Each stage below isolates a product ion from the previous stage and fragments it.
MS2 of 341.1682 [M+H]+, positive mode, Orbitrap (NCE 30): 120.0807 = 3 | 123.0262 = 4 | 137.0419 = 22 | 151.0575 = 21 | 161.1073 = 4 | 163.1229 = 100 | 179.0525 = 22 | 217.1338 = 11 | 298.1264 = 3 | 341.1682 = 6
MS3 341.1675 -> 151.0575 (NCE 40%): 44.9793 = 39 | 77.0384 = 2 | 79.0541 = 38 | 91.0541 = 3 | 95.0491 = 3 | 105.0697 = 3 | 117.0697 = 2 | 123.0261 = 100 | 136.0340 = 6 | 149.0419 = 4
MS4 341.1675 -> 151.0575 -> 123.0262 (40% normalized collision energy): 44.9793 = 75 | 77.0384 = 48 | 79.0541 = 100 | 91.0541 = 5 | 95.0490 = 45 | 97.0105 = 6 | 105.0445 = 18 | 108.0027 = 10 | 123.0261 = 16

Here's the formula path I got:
C20H25N2OS+ -(C11H14N2O)-> C9H11S+ -(C2H4)-> C7H7S+
- Molecular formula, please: C20H24N2OS
- Give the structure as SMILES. Cc1ccc(SCCC(=O)N2CCN(c3ccccc3)CC2)cc1
